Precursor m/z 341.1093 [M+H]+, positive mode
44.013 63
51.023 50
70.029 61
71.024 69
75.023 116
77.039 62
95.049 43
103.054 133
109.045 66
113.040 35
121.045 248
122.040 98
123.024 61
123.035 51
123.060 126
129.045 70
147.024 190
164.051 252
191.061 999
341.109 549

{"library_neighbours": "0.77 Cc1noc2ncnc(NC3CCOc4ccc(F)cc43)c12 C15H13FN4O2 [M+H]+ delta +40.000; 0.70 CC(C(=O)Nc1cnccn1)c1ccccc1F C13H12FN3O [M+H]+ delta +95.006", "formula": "C19H14F2N2O2", "fragments": "191.061 C10H8FN2O+; 123.060 C8H8F+; 121.045 C8H6F+; 103.054 C8H7+; 75.023 C6H3+", "smiles": "CC(C(=O)c1ccc(F)cc1)n1cnc(-c2ccc(F)cc2)cc1=O", "instrument": "Orbitrap ID-X, MSn scans merged into one pseudo-MS2", "collision_energy": "stepped or merged NCE 20/40/45/60"}
